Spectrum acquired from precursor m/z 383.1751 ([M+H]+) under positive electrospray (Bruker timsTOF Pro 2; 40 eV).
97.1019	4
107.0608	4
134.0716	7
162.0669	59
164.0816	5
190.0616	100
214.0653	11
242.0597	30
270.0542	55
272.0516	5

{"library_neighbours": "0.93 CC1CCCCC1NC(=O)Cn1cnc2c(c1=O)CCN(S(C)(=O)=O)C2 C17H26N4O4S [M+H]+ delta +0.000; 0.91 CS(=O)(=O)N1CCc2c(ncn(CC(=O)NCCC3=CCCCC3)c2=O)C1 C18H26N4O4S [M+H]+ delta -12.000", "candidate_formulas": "C17H26N4O4S (+0.9 ppm), C10H23F5N8S (-2.2 ppm), C17H29ClF2N2OS (+5.5 ppm); 89 CHNOPSFCl formulas within 10 ppm", "formula": "C17H26N4O4S", "fragments": "270.0542 C10H12N3O4S+; 190.0616 C9H8N3O2+; 162.0669 C8H8N3O+", "groups": "amide; sulfonamide; pyrimidine", "smiles": "CC1CCC(NC(=O)Cn2cnc3c(c2=O)CCN(S(C)(=O)=O)C3)CC1"}
